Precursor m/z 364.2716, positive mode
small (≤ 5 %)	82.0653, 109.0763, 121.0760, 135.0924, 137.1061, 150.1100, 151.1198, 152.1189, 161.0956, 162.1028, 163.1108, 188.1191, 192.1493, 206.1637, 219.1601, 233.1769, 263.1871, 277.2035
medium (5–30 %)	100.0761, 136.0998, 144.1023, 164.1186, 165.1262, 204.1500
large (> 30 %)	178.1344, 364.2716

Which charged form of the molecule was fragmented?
[M+H]+
Neutral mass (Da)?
363.2634
Formula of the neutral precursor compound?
C19H33N5O2
Main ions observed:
204.1500 C12H18N3+; 178.1344 C10H16N3+; 164.1186 C9H14N3+; 144.1023 C7H14NO2+; 100.0761 C5H10NO+
Structure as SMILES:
Cc1cc(N2CCN(CC(O)CN3CCOCC3)CC2)nc(C(C)C)n1
Instrument:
Bruker timsTOF Pro 2
Which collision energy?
stepped 20/40/60 eV
CCS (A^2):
205.5
